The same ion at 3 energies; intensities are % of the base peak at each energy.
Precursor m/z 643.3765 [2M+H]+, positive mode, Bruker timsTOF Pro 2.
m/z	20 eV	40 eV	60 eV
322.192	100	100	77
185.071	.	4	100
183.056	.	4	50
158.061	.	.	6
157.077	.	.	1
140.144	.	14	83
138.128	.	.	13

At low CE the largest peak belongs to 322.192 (C20H24N3O+); by high CE, 185.071 (C11H9N2O+) is largest.
FORMULA	C20H23N3O
SMILES	c1ncncc1-c1ccccc1C(=O)N1CCC2(CCCCC2)C1
NAME	2-[2-(pyrimidin-5-yl)benzoyl]-2-azaspiro[4.5]decane
